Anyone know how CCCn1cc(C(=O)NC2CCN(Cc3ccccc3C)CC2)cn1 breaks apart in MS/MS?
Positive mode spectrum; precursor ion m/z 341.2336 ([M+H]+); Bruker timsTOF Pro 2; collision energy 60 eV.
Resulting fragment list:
77.0392: 0.172
79.0548: 0.148
95.0242: 0.309
103.0548: 0.156
105.0702: 1.000
137.0716: 0.070
